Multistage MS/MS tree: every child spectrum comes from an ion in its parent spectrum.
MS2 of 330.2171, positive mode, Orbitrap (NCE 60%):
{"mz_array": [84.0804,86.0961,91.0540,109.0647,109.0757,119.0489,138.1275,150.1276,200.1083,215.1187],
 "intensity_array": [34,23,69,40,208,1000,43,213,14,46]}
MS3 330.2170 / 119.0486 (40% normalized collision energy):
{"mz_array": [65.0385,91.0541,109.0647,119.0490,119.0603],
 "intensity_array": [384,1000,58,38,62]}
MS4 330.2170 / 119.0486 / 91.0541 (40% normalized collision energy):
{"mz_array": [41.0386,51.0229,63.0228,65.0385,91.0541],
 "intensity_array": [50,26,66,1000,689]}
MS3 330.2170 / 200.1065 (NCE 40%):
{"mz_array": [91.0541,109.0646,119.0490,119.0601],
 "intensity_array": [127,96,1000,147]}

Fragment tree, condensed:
C19H28N3O2+, minus C11H21N3O gives C8H7O+, minus CO gives C7H7+
C19H28N3O2+, minus C6H14N2O gives C13H14NO+
adduct	[M+H]+
formula	C19H27N3O2
smiles	Cc1ccc(C(=O)N2CCC(C(N)=O)(N3CCCCC3)CC2)cc1
